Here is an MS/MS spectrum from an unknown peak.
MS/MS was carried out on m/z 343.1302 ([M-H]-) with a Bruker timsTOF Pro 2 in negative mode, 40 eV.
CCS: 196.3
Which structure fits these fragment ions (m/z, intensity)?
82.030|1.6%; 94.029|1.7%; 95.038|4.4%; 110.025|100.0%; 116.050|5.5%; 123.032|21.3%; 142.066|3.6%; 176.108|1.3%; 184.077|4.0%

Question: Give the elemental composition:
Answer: C18H20N2O5
Question: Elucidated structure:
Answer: O=C(O)c1coc(C(=O)NCC(c2ccccc2)N2CCOCC2)c1
